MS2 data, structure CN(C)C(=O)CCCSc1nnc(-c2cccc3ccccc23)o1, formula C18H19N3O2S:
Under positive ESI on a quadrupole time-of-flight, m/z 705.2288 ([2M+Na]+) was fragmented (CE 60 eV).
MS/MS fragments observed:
{"mzs": [72.0449,114.0919,146.0638,176.0492,211.0520,212.0476], "intensities": [6.3,91.9,100.0,3.5,64.9,2.6], "annotation": ["C3H6NO+","C6H12NO+","C6H12NOS+","","",""]}
CCS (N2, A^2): 246.4
